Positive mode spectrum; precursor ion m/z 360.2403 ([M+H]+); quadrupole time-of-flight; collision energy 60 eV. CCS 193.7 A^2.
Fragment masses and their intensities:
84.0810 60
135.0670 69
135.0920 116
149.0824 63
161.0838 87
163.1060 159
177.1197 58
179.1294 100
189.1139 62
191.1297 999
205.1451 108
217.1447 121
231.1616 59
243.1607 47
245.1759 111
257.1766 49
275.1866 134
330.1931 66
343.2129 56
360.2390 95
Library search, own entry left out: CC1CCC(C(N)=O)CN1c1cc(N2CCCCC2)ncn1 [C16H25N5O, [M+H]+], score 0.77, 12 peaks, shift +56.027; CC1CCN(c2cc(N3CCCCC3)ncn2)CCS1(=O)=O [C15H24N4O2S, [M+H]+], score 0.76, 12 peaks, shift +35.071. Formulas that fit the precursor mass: C11H31ClFN9O (+1.7 ppm), C10H31FN9O2P (+2.2 ppm), C19H29N5O2 (+2.5 ppm), C24H29N3 (-8.7 ppm); 18 CHNOPSFCl formulas within 10 ppm. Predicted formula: C19H29N5O2. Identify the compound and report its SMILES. NC(=O)C1CCOC1C1CCN(c2cc(N3CCCCC3)ncn2)CC1.
